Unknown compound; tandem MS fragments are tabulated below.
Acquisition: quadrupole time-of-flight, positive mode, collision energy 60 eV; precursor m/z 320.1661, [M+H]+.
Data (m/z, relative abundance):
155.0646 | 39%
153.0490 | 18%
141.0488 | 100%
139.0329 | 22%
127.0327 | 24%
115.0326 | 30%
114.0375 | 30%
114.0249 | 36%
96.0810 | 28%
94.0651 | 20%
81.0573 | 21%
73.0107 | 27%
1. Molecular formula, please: C14H21N7S
2. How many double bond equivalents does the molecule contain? 8
3. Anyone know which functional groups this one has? tertiary amine, aniline nitrogen, piperazine, thiazole
4. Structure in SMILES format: Cc1csc(N2CCN(Cc3nnnn3C3CC3)CC2C)n1
5. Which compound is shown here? 4-[(1-cyclopropyl-1H-1,2,3,4-tetrazol-5-yl)methyl]-2-methyl-1-(4-methyl-1,3-thiazol-2-yl)piperazine
